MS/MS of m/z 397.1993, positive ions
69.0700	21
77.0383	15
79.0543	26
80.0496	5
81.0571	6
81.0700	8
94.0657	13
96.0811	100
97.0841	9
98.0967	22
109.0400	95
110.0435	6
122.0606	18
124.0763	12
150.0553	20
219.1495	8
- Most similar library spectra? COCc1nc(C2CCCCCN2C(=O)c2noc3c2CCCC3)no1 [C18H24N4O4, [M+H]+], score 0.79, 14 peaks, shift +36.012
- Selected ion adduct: [M+H]+
- Formula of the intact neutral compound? C20H24N6O3
- Top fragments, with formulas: 150.0553 C8H8NO2+, 122.0606 C7H8NO+, 109.0400 C5H5N2O+, 98.0967 C6H12N+, 96.0811 C6H10N+, 79.0543 C6H7+, 77.0383 C6H5+, 69.0700 C5H9+
- Deduced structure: Cn1cc(-c2nc(C3CCCCCN3C(=O)c3noc4c3CCCC4)no2)cn1
- MS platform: Bruker timsTOF Pro 2
- CE: 60 eV
- Collision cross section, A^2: 197.4
